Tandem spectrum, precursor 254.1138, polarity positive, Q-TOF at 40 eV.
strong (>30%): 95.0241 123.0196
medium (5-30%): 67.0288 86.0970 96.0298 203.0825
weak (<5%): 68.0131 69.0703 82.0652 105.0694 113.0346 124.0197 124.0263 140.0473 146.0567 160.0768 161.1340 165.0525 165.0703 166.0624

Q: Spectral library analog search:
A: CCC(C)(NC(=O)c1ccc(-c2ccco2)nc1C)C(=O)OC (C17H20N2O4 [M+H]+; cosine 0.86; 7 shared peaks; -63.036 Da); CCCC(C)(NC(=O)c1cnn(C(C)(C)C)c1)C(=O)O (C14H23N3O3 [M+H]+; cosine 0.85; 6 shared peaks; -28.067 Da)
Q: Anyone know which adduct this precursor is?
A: [M+H]+
Q: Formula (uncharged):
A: C11H15N3O4
Q: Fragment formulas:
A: 123.0196 C5H3N2O2+; 95.0241 C4H3N2O+; 86.0970 C5H12N+; 69.0703 C5H9+; 67.0288 C3H3N2+
Q: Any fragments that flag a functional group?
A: 86.0970 = leucine/isoleucine immonium
Q: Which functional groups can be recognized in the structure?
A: carboxylic acid; amide
Q: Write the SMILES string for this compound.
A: CC(C)CC(NC(=O)c1ccc(=O)[nH]n1)C(=O)O
